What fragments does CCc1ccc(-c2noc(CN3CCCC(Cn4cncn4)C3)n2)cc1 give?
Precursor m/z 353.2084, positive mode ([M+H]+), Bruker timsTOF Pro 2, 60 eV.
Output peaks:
# Dominant [> 30 %]
110.097 [C7H12N+]; 136.088 [C7H10N3+]; 179.130 [C9H15N4+]
# Intermediate [5–30 %]
77.039 [C6H5+]; 79.055 [C6H7+]; 81.070 [C6H9+]; 82.066 [C5H8N+]; 94.066 [C6H8N+]; 95.073 [C6H9N+]; 108.056 [C5H6N3+]; 108.082 [C7H10N+]; 159.093 [C10H11N2+]
# Minor [≤ 5 %]
67.055 [C5H7+]; 70.040 [C2H4N3+]; 125.082 [C5H9N4+]
